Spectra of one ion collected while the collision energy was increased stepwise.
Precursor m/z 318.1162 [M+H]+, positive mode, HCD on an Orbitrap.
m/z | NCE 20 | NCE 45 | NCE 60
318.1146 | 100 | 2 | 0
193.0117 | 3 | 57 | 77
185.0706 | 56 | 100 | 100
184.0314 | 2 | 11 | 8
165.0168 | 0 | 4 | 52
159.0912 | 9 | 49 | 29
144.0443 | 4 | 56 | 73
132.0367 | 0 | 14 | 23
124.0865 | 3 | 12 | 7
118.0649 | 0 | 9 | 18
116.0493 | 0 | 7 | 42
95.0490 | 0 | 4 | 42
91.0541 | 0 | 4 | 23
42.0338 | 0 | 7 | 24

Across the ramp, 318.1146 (C15H14F2N5O+) is the base peak at the low end and 185.0706 (C11H9N2O+) at the high end.
Main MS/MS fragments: 185.0706 C11H9N2O+; 159.0912 C10H11N2+; 132.0367 C4H4F2N3+. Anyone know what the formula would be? C15H13F2N5O. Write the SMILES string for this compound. Cc1nn(-c2ccccc2)cc1C(=O)Nc1cnn(C(F)F)c1.
